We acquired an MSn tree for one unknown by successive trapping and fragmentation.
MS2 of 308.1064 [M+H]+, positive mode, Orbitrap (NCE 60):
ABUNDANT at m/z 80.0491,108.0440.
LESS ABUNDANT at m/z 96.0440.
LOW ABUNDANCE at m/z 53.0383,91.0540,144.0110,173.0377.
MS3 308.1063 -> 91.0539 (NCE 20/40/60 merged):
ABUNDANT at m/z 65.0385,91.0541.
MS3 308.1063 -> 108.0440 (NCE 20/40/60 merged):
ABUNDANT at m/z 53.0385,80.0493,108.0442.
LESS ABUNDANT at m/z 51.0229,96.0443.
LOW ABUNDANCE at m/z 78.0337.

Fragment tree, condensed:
C14H18N3O3S+ -(C8H12N2O2S)-> C6H6NO+
Which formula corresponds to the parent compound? C14H17N3O3S
Resolved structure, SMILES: c1cnc(OCC)c(CN(C)S(=O)(=O)c2cccnc2)c1
Best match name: N-[(2-ETHOXYPYRIDIN-3-YL)METHYL]-N-METHYLPYRIDINE-3-SULFONAMIDE
